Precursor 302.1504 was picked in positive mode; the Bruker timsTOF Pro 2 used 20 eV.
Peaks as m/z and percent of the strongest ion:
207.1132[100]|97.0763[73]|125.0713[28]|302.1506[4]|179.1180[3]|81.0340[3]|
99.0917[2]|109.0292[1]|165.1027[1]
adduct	[M+H]+
neutral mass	301.1426
precursor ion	C16H20N3O3+
fragments	207.1132 C11H15N2O2+; 179.1180 C10H15N2O+; 125.0713 C6H9N2O+; 97.0763 C5H9N2+
formula	C16H19N3O3
rdbe	9
groups	amide, secondary amine, pyridine, piperazine, furan
name	1-{[5-(3-methylpiperazine-1-carbonyl)furan-2-yl]methyl}-1,2-dihydropyridin-2-one
smiles	CC1CN(C(=O)c2ccc(Cn3ccccc3=O)o2)CCN1
